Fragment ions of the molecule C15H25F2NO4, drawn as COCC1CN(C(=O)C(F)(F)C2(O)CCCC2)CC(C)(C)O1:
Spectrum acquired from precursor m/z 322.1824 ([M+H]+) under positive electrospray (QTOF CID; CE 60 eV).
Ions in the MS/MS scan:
125.040=0.51 (C7H6FO+)
117.052=0.10 (C6H7F2+)
111.061=0.03 (C7H8F+)
109.045=0.07 (C7H6F+)
105.070=0.03 (C8H9+)
97.045=0.77 (C6H6F+)
95.049=0.09 (C6H7O+)
95.030=0.36 (C6H4F+)
93.070=0.04 (C7H9+)
91.054=0.11 (C7H7+)
84.081=0.24 (C5H10N+)
79.055=0.12
77.039=1.00 (C6H5+)
75.023=0.03
74.016=0.03
71.050=0.03 (C4H7O+)
Ion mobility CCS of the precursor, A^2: 171.2
